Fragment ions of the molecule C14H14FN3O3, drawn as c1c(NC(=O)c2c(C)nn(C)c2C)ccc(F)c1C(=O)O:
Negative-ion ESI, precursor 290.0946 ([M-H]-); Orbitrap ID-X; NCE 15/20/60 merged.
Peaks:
* [41.998,9] [CNO-]
* [90.034,4] [C6H4N-]
* [109.077,2] [C6H9N2-]
* [110.041,6] [C6H5FN-]
* [116.014,3] [C7H2NO-]
* [136.020,3] [C7H3FNO-]
* [176.082,6]
* [246.105,100] [C13H13FN3O-]
* [290.094,4] [C14H13FN3O3-]
